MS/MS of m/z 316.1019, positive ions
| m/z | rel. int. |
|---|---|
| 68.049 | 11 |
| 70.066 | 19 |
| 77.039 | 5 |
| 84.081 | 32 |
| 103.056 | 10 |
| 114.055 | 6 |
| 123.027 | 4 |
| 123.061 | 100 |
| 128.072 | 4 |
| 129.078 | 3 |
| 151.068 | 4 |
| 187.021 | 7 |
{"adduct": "[M+H]+", "formula": "C14H18FNO4S", "fragments": "123.061 C8H8F+; 114.055 C5H8NO2+; 84.081 C5H10N+; 70.066 C4H8N+; 68.049 C4H6N+", "smiles": "Cc1cc(F)cc(C)c1S(=O)(=O)N(CCC(=O)O)C1CC1", "name": "3-(N-cyclopropyl-4-fluoro-2,6-dimethylbenzenesulfonamido)propanoic acid", "instrument": "Bruker timsTOF Pro 2", "collision_energy": "40 eV", "ccs": "159.3"}
